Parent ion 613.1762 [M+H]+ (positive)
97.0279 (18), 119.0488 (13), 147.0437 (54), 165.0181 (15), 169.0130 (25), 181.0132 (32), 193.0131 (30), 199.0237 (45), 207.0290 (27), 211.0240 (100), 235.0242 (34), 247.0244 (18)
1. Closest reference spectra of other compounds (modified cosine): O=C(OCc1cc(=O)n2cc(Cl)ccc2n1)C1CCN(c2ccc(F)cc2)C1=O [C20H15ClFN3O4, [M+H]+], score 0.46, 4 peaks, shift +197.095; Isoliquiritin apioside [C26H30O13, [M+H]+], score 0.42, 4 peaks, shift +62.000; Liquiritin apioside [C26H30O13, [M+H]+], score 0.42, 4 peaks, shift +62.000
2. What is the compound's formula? C27H32O16
3. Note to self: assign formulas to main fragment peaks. 235.0242 C11H7O6+; 211.0240 C9H7O6+; 199.0237 C8H7O6+; 193.0131 C9H5O5+; 181.0132 C8H5O5+
4. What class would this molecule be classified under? Organic oxygen compounds > Organooxygen compounds > Carbohydrates and carbohydrate conjugates
5. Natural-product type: Shikimates and Phenylpropanoids / Flavonoids
6. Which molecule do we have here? Hydroxysafflor Yellow A
7. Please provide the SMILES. O=C1C(=C(O)C=Cc2ccc(O)cc2)C(O)=C(C2OC(CO)C(O)C(O)C2O)C(=O)C1(O)C1OC(CO)C(O)C(O)C1O
8. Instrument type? Orbitrap ID-X
9. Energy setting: NCE 60
